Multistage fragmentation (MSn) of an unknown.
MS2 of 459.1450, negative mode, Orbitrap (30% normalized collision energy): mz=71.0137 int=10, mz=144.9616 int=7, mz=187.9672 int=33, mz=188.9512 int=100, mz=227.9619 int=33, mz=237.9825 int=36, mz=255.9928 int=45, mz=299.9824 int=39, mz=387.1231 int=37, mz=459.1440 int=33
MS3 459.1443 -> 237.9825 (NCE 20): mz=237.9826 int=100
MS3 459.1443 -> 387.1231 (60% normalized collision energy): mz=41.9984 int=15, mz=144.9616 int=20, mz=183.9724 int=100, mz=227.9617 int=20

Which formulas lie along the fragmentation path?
C21H29Cl2N2O5- -(C10H23NO4)-> C11H6Cl2NO-
C21H29Cl2N2O5- -(C3H4O2)-> C18H25Cl2N2O3-
Which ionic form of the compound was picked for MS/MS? [M-H]-. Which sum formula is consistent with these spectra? C21H30Cl2N2O5. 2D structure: c1cc(Cl)c(Cl)cc1C(=O)NC(CCC(=O)O)C(=O)N(CCCCC)CCCOC. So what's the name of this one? Loxiglumide.
